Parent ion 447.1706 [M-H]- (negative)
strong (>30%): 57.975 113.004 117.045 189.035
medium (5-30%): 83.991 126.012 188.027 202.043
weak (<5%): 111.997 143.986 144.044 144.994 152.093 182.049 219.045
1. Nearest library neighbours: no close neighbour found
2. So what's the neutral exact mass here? 448.1794
3. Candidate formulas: C21H34ClO6P (-0.6 ppm), C13H27ClF6N6O2 (-2.1 ppm), C22H24N8OS (-3.4 ppm), C19H35Cl2FO6 (-3.6 ppm), C15H33ClN4O7S (+4.5 ppm); 103 CHNOPSFCl formulas within 5 ppm
4. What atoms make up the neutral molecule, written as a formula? C22H24N8OS
5. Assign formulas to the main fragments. 202.043 C10H8N3S-, 188.027 C9H6N3S-, 126.012 C4H4N3S-
6. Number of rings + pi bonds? 15
7. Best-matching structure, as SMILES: c1ccccc1-n1c(CCc2ccccc2O)nnc1SCc1nc(N)nc(N(C)C)n1
8. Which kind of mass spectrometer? Orbitrap ID-X
9. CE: NCE 60%
